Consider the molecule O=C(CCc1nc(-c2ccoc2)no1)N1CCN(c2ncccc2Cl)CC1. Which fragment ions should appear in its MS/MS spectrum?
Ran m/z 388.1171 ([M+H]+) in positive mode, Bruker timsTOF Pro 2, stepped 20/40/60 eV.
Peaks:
major (above 30% of base peak): 388.118 [C18H19ClN5O3+] 280.085 155.038 [C7H8ClN2+] 181.054 [C9H10ClN2+]. moderate (5-30%): 198.080 [C9H13ClN3+] 163.051 191.046 [C9H7N2O3+] 182.051.
